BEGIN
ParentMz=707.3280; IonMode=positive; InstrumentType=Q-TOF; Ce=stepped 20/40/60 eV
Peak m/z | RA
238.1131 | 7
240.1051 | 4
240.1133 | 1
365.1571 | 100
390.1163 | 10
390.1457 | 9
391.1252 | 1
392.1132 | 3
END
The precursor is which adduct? [2M+Na]+. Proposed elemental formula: C18H22N4O3. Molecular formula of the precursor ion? C36H44N8NaO6+. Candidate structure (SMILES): CCCC(=O)N1CCCC(c2nc(-c3ccc(C(N)=O)cc3)no2)C1.
